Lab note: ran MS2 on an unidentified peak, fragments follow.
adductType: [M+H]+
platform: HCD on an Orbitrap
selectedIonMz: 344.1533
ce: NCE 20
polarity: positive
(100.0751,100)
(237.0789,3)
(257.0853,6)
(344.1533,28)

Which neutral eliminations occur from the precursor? C4H9NO (morpholine) to 257.0853
Suggest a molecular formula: C17H21N5OS
What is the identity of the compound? 3-(morpholin-4-ylmethyl)-6-(1-phenylpropyl)[1,2,4]triazolo[3,4-b][1,3,4]thiadiazole
Structure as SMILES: CCC(c1ccccc1)c1nn2c(CN3CCOCC3)nnc2s1
